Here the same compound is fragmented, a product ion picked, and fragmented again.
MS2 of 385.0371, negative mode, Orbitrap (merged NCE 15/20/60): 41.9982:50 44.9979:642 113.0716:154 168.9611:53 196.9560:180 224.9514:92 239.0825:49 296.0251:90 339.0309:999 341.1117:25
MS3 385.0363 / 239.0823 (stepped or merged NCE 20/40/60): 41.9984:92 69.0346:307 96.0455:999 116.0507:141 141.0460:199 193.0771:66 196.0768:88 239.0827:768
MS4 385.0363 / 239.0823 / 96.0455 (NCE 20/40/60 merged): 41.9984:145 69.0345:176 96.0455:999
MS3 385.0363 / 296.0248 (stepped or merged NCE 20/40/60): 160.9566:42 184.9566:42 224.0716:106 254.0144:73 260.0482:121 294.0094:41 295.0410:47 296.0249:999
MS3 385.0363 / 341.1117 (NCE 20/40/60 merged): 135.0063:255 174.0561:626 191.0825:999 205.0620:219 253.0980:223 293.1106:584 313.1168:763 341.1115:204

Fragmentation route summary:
C16H15Cl2N2O5-, minus C2H4Cl2O3 gives C14H11N2O2-, minus C9H5NO gives C5H6NO-
C16H15Cl2N2O5-, minus C2H3NO3 gives C14H12Cl2NO2-
adduct	[M+HCOO]-
formula	C15H14Cl2N2O3
smiles	NC(=O)C1CCCN1C(=O)Cc1coc2c(Cl)c(Cl)ccc12
